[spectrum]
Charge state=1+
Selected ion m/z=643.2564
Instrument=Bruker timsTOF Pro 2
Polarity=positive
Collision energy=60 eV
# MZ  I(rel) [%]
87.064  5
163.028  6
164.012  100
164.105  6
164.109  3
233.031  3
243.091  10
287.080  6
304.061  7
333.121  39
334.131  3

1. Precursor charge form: [2M+Na]+
2. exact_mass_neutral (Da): 310.1329
3. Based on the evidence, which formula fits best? C15H19FN2O4
4. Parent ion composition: C30H38F2N4NaO8+
5. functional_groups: carboxylic acid; amide; pyridine; aryl fluoride
6. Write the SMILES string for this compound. C1(OCC)CC(NC(=O)c2ccc(F)cn2)(C(=O)O)C1(C)C
7. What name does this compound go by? 3-ethoxy-1-(5-fluoropyridine-2-amido)-2,2-dimethylcyclobutane-1-carboxylic acid
